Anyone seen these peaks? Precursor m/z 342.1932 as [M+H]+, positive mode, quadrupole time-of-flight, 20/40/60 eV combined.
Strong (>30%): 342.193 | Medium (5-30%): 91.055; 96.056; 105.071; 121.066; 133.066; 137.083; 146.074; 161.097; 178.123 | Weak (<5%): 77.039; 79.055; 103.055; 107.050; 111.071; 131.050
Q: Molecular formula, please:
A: C18H23N5O2
Q: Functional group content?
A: amide; methoxy; secondary amine; benzene ring
Q: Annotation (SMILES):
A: COc1ccccc1C1(CNC(=O)C2Cn3c(C)nnc3CN2)CC1
